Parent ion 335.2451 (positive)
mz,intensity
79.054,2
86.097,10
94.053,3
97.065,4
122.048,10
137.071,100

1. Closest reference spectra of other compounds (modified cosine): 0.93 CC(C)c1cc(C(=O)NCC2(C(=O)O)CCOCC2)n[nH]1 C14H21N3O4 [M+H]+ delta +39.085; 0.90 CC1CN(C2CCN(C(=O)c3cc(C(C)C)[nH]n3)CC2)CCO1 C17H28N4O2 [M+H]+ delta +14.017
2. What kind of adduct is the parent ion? [M+H]+
3. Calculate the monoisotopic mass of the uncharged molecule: 334.2369
4. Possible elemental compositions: C17H35ClN2O2 (-2.6 ppm), C18H30N4O2 (+2.8 ppm), C17H34O6 (+6.8 ppm), C13H28F2N8 (-8.0 ppm), C23H30N2 (-9.2 ppm); 12 CHNOPSFCl formulas within 10 ppm
5. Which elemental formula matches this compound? C18H30N4O2
6. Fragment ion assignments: 137.071 C7H9N2O+, 122.048 C6H6N2O+, 97.065 C6H9O+, 94.053 C5H6N2+, 86.097 C5H12N+
7. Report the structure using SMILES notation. CC(C)c1cc(C(=O)NCC2(N3CCCCC3)CCOCC2)n[nH]1
8. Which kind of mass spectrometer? Bruker timsTOF Pro 2
9. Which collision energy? 60 eV
10. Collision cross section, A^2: 185.8
